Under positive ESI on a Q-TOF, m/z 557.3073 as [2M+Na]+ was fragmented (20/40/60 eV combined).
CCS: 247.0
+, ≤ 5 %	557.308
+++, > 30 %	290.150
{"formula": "C13H21N3O3", "rdbe": "5"}
